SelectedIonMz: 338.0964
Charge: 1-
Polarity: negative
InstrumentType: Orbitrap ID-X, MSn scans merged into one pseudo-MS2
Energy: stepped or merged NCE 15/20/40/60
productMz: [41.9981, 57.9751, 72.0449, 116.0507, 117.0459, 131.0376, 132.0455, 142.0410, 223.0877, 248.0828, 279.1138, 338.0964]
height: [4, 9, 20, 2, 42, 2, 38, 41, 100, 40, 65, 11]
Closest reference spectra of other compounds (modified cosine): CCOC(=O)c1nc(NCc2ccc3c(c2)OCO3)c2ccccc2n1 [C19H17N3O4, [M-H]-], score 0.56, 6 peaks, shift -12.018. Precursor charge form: [M-H]-. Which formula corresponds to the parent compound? C18H17N3O2S. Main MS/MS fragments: 223.0877 C14H11N2O-; 132.0455 C8H6NO-; 72.0449 C3H6NO-. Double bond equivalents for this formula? 12. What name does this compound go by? N-[4-(5-methyl-1,3-benzoxazol-2-yl)phenyl]-N'-propionylthiourea. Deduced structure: CCC(=O)NC(=S)Nc1ccc(-c2nc3cc(C)ccc3o2)cc1.
